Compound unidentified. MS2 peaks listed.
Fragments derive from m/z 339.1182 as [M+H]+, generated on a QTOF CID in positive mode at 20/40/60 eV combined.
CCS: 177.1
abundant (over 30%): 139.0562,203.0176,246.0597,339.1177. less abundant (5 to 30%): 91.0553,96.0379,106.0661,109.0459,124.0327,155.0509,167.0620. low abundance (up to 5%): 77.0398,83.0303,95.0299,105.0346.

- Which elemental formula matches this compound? C16H19FN2O3S
- Elucidated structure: COc1ccc(S(=O)(=O)N(C)CCc2ccncc2)c(C)c1F
